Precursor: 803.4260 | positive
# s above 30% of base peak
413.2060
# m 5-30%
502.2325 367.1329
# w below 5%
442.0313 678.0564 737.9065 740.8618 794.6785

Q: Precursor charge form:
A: [2M+Na]+
Q: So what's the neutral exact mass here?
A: 390.2168
Q: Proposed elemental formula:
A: C22H26N6O
Q: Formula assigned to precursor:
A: C44H52N12NaO2+
Q: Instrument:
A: Bruker timsTOF Pro 2
Q: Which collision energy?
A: 40 eV
Q: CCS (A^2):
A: 277.1
